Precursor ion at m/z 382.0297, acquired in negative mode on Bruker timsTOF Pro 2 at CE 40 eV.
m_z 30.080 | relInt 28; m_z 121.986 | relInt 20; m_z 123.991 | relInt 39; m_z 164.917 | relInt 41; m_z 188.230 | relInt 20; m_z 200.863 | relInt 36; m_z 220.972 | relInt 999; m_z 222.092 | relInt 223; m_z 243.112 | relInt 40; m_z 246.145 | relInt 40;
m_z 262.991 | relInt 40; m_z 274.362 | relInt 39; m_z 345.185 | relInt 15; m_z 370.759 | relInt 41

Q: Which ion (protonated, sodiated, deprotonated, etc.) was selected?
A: [M-H]-
Q: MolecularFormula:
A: C17H14BrN5O
Q: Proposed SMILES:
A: O=C(Nc1cnc(C2CC2)nc1)c1cnn(-c2cccc(Br)c2)c1
